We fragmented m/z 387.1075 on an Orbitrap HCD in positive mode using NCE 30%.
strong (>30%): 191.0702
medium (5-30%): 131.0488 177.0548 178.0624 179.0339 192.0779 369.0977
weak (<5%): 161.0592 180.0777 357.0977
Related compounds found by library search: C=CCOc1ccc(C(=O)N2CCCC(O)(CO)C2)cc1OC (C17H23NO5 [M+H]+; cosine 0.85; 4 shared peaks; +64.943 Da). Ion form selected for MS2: [M+H]+. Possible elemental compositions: C20H18O8 (+0.1 ppm), C16H15ClN8O2 (-1.1 ppm), C13H23F5O3S2 (-1.7 ppm); 87 CHNOPSFCl formulas within 5 ppm. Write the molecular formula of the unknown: C20H18O8. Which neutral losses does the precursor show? H2O (water) to 369.0977. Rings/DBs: 12. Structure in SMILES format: Oc1c(OC)cc(C2Oc3cc4oc(=O)ccc4cc3OC2CO)cc1OC. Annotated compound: Moluccanin. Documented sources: Aleurites moluccanus.
